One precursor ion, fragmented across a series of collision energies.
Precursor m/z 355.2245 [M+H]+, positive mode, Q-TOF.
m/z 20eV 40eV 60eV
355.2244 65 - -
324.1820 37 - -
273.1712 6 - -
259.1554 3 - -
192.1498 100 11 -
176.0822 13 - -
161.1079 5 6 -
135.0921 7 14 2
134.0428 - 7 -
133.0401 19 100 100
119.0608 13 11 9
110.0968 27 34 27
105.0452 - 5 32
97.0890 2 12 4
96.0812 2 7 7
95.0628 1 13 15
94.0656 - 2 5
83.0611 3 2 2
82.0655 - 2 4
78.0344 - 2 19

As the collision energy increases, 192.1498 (C11H18N3+) gives way to 133.0401 (C7H5N2O+) as the dominant ion.
{"formula": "C19H26N6O", "smiles": "CN(CC1CCCN(C)C1c1ccnn1C)C(=O)c1cc(C#N)cn1C"}
